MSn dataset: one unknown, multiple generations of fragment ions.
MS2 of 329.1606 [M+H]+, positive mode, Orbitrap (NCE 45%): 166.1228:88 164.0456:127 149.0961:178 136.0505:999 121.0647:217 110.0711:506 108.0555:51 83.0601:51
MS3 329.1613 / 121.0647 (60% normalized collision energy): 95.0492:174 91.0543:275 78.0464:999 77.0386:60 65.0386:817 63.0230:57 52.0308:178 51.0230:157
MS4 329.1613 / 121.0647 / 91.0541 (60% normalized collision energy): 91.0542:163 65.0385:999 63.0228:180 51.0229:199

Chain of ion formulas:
C17H21N4O3+, minus C9H12N4O2 gives C8H9O+, minus CH2O gives C7H7+
Q: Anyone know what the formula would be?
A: C17H20N4O3
Q: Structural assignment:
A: c1(CCCN2C(=O)NC(Cc3cnc[nH]3)C2=O)cccc(OC)c1
